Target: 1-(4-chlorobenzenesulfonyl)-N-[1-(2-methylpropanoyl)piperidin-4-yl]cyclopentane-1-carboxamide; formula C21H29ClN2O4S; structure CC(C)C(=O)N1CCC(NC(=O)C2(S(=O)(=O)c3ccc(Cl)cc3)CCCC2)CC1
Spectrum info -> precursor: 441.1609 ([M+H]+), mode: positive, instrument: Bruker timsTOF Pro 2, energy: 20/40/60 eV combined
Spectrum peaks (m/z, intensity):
82.0654 52 C5H8N+,
83.0731 57 C5H9N+,
84.0811 433 C5H10N+,
95.0497 107 C6H7O+,
154.1233 75 C9H16NO+,
158.9674 132 C6H4ClOS+,
195.1501 182 C11H19N2O+,
196.1574 233 C11H20N2O+,
371.1191 321 C17H24ClN2O3S+,
441.1617 999 C21H30ClN2O4S+
Collision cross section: 200.3
